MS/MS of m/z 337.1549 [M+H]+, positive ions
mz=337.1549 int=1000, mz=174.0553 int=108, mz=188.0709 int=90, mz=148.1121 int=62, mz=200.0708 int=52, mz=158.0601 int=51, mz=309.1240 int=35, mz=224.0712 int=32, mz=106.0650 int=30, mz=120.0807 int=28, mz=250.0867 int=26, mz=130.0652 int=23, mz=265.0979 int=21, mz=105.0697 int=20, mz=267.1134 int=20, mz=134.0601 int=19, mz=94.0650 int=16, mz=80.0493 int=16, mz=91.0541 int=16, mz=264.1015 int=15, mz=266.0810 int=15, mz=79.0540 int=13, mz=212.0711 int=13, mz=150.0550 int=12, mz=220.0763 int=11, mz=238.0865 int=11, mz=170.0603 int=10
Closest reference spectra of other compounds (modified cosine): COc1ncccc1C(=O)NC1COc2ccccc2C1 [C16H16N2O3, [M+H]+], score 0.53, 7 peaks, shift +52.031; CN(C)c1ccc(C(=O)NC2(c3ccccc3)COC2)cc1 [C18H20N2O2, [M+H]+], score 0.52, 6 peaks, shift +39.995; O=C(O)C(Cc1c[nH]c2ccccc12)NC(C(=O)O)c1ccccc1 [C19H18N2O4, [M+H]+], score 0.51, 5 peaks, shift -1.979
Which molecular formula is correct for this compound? C20H20N2O3
Precursor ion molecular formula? C20H21N2O3+
Interpreted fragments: 309.1240 C18H17N2O3+; 224.0712 C14H10NO2+; 158.0601 C10H8NO+
So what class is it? Alkaloids and derivatives / Schizozygine alkaloids
Which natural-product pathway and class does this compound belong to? Alkaloids / Tyrosine alkaloids
Elucidated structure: O=C1CC23C=CCN4CCC5c6cc7c(cc6N1C5(CC2)C43)OCO7
Name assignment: Schizozygine
Known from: Schizozygia coffaeoides
MS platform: Orbitrap ID-X
Energy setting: merged NCE 20/60
